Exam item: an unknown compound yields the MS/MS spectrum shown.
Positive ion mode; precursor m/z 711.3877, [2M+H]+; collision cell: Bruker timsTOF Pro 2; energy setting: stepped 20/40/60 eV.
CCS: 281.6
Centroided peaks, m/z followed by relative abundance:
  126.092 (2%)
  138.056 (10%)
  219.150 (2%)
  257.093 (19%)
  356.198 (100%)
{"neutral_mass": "355.1896", "formula": "C20H25N3O3", "smiles": "O=C(Nc1ccc(C(=O)N2CCCCC2C)cc1)c1ncoc1C(C)C"}
